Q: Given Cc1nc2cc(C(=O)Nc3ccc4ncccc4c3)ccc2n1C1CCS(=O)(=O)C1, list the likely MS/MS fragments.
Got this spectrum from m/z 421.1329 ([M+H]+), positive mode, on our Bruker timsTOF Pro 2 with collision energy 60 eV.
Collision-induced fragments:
Large [above 30% of base peak]: 145.0767 [C9H9N2+] / 146.0605 / 159.0567 [C9H7N2O+] / 185.0725 [C11H9N2O+] / 329.1409 [C20H17N4O+]
Medium [5-30%]: 117.0573 / 131.0612 [C8H7N2+] / 144.0685 [C9H8N2+] / 157.0765 [C10H9N2+] / 171.0560 [C10H7N2O+] / 277.0659 / 303.1244 [C18H15N4O+]
CCS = 213.4
